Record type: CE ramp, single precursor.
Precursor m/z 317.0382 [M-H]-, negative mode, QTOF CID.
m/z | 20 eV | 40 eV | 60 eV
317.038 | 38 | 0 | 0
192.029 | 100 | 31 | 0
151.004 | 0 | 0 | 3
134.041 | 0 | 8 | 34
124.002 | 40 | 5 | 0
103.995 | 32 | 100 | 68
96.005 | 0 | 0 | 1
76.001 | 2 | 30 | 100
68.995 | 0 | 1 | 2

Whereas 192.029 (C10H7FNS-) is the most intense fragment under gentle conditions, 76.001 (C2F2N-) prevails under harsh ones.
Q: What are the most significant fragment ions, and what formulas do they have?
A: 192.029 C10H7FNS-; 124.002 C3HF3NO-; 103.995 C3F2NO-; 76.001 C2F2N-
Q: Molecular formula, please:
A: C13H10F4N2OS
Q: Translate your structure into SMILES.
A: O=C(NCC(F)(F)F)c1cnc(Cc2ccc(F)cc2)s1
